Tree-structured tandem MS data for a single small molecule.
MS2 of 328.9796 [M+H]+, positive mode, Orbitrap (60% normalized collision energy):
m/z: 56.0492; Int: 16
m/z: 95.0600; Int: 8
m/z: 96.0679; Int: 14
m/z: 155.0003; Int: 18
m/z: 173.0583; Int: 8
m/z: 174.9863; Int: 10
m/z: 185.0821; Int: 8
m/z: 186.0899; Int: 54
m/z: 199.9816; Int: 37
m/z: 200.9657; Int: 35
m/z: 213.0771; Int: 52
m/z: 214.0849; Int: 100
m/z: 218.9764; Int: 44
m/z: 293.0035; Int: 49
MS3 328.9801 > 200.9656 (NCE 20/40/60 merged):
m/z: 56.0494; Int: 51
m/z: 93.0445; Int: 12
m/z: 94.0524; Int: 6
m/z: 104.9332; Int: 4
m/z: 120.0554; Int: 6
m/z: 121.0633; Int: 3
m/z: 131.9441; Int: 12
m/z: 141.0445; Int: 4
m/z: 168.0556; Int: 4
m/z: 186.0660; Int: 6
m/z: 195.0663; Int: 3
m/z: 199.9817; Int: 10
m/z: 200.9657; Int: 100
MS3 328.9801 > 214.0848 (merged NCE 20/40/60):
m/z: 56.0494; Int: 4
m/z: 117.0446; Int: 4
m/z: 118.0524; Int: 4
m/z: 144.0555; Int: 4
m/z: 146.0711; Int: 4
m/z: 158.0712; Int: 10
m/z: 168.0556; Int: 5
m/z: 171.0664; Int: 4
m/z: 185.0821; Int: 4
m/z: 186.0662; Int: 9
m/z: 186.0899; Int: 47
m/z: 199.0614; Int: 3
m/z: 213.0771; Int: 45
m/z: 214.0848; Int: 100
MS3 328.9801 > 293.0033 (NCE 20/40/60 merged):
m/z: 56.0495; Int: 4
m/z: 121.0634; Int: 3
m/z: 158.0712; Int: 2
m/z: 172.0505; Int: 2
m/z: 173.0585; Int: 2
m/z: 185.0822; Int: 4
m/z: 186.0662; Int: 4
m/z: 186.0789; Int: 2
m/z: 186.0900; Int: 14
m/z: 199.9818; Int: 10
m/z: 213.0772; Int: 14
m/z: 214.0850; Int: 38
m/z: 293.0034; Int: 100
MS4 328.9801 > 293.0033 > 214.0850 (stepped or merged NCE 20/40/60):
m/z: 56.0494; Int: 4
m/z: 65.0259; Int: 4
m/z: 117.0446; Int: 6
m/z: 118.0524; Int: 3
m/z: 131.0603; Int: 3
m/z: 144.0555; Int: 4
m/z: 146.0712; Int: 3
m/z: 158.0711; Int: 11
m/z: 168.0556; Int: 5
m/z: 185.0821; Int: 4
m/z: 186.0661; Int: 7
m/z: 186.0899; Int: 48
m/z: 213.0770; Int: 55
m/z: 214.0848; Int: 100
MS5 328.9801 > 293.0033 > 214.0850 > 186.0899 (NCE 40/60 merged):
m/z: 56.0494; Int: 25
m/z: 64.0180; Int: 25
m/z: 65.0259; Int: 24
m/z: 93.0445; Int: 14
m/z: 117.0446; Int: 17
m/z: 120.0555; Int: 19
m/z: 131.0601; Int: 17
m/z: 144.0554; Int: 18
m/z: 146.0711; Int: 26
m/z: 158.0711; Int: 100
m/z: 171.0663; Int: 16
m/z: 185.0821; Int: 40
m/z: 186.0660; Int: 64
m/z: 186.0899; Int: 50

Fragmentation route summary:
C11H11BrClN4O+ -(C5H5ClN2)-> C6H6BrN2O+
C11H11BrClN4O+ -(BrClH)-> C11H10N4O+
C11H11BrClN4O+ -(ClH)-> C11H10BrN4O+ -(Br)-> C11H10N4O+ -(CO)-> C10H10N4+
- Neutral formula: C11H10BrClN4O
- What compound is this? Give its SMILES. Cc1c(Br)c(C(=O)Nc2cccnc2Cl)nn1C
- Any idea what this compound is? 4-bromo-N-(2-chloro-3-pyridinyl)-1,5-dimethyl-1H-pyrazole-3-carboxamide
